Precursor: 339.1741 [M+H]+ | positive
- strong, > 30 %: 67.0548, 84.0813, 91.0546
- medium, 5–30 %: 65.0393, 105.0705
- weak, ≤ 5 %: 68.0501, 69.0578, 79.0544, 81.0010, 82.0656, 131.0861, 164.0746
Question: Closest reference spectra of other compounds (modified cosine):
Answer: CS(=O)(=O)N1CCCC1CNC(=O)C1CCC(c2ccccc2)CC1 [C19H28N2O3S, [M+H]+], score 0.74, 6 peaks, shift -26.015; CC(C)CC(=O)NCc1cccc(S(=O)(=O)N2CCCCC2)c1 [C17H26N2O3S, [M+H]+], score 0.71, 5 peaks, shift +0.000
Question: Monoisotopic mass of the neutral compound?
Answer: 338.1664
Question: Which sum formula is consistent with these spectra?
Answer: C17H26N2O3S
Question: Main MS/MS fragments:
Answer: 91.0546 C7H7+, 84.0813 C5H10N+, 67.0548 C5H7+
Question: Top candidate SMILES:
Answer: c1ccccc1C(C)C(C)NC(=O)NCC1(S(C)(=O)=O)CCC1
Question: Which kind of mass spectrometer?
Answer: Bruker timsTOF Pro 2
Question: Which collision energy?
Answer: 60 eV
Question: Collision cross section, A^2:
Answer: 175.6
